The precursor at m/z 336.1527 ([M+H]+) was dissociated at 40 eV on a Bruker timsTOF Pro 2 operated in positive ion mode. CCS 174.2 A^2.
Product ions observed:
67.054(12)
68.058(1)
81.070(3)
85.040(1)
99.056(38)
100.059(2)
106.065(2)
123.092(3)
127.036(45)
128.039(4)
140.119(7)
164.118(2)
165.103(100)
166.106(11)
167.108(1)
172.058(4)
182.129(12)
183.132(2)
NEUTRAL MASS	335.1445
PRECURSOR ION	C17H20F2N3O2+
FORMULA	C17H19F2N3O2
SMILES	Cc1nnc(CC2CCC(NC(=O)Cc3cccc(F)c3F)C2)o1
